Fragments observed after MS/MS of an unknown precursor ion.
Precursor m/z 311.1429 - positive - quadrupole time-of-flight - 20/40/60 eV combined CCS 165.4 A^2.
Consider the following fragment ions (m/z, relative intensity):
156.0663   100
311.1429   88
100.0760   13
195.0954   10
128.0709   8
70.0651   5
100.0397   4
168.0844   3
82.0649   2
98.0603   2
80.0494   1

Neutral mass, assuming [M+H]+: 311.1429 - 1.0073 = 310.1356 Da.
There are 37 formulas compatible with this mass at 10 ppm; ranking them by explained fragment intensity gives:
C15H22N2O3S +1.6 ppm, 98%
C8H19FN8O2S +6.6 ppm, 98%
C12H23FN2O4S -2.0 ppm, 92%
C12H20F2N2O5 +5.1 ppm, 90%
Candidate C15H22N2O3S preferred (+1.6 ppm, RDBE 6); candidates such as C8H19FN8O2S achieve the same coverage only with more heteroatom kinds.
My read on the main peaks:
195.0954 C10H15N2S+, loss of C5H8O3
156.0663 C7H10NO3+, loss of C8H13NS
128.0709 C6H10NO2+, loss of C9H13NOS
100.0760 C5H10NO+, loss of C10H13NO2S; methylene-morpholinium
100.0397 C4H6NO2+, loss of C11H17NOS
70.0651 C4H8N+, loss of C11H15NO3S
Pieces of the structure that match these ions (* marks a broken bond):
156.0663 *CN(CCO*)C1CCOC1=O
100.0397 *N(*)C1CCOC1=O
The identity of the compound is CC(C)(C)c1csc(C2CN(C3CCOC3=O)CCO2)n1, formula C15H22N2O3S.
